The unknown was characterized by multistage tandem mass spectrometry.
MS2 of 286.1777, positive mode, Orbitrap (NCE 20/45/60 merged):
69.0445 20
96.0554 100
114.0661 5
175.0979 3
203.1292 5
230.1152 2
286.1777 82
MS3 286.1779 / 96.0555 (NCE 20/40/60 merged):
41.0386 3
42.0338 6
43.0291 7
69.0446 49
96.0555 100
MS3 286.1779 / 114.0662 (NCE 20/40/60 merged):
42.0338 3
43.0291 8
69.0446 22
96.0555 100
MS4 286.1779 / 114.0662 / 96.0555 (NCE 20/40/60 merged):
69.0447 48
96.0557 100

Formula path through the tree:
C14H20N7+, minus C10H14N4 gives C4H6N3+
1. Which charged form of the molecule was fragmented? [M+H]+
2. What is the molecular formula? C14H19N7
3. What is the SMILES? Cn1ncc(CNc2nccn3nc(C(C)(C)C)cc23)n1
